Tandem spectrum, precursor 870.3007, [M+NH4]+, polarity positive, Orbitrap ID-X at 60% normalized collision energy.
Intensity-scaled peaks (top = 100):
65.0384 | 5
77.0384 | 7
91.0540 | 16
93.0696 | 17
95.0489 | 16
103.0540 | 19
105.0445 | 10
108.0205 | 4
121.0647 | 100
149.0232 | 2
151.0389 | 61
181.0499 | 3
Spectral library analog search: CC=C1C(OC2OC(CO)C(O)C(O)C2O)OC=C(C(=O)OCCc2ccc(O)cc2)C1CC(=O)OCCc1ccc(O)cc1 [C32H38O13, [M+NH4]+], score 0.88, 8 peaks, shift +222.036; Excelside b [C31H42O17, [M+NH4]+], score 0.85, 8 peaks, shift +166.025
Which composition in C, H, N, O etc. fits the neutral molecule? C39H48O21
Key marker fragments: 91.0540 = benzyl/tropylium; 77.0384 = phenyl
Q: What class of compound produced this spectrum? Hydrolyzable tannins
Compound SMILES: COC(=O)C1=COC(OC2OC(CO)C(O)C(O)C2O)C(=CCOC(=O)c2ccc(OC3OC(CO)C(O)C(O)C3O)c(OC)c2)C1CC(=O)OCCc1ccc(O)cc1
